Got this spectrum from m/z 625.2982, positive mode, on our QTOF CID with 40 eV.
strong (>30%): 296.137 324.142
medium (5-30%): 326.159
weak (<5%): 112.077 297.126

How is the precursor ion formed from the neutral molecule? [2M+Na]+. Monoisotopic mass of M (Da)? 301.1539. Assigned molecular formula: C15H19N5O2. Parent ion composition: C30H38N10NaO4+. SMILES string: COCCC1(C(=O)Nc2ccc(-c3nnn[nH]3)cc2)CCC1.
